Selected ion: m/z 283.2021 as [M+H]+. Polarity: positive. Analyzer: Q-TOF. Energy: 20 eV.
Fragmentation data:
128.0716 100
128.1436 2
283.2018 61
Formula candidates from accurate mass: C15H26N2O3 (+1.7 ppm), C13H28F2N2S (+2.5 ppm), C15H29ClF2 (+7.9 ppm); 10 CHNOPSFCl formulas within 10 ppm. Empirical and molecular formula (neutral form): C15H26N2O3. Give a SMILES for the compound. CCN(C(=O)CN1CCC(C(=O)O)C1)C1CCCCC1.
